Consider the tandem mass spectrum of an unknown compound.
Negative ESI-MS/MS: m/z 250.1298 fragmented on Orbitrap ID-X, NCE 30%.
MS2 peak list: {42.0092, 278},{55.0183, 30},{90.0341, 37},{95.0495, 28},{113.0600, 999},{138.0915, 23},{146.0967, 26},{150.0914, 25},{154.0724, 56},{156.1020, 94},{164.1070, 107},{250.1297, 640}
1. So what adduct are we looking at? [M-H]-
2. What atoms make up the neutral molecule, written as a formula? C11H17N5O2
3. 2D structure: CC1(C)CC1C(=O)N1CCOC(c2nn[nH]n2)C1
